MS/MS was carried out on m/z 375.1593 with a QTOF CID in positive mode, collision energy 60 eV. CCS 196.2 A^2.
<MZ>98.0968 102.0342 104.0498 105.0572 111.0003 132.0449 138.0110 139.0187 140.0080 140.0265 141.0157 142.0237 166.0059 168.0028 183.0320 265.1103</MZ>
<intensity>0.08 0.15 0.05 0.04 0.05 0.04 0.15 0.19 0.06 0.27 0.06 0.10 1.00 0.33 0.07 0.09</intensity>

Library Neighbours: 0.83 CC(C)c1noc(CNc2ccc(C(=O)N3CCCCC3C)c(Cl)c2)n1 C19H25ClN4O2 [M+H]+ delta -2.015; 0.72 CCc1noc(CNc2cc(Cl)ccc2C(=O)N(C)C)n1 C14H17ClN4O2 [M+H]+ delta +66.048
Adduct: [M+H]+
Formula: C19H23ClN4O2
Fragments: 166.0059 C8H5ClNO+; 140.0265 C7H7ClN+; 102.0342 C7H4N+
Groups: amide; aniline nitrogen; benzene ring; piperidine; aryl chloride
Smiles: N1(C(=O)c2ccc(NCc3noc(C4CC4)n3)cc2Cl)CCCCC1C
Name: 3-chloro-N-[(5-cyclopropyl-1,2,4-oxadiazol-3-yl)methyl]-4-(2-methylpiperidine-1-carbonyl)aniline
